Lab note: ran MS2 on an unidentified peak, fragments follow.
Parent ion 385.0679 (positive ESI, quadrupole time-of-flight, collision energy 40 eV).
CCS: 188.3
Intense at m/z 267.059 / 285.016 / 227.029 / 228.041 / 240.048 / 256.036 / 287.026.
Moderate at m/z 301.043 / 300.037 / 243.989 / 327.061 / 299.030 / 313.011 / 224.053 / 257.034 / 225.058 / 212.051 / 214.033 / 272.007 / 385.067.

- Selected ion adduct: [M+H]+
- Top-ranked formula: C19H16N2O3S2
- Functional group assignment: lactone; thioether; benzene ring; thiophene; pyrimidine
- Known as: 2-[(2-oxooxolan-3-yl)sulfanyl]-6-phenyl-3-(prop-2-en-1-yl)-3H,4H-thieno[3,2-d]pyrimidin-4-one
- Structure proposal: C=CCn1c(SC2CCOC2=O)nc2cc(-c3ccccc3)sc2c1=O
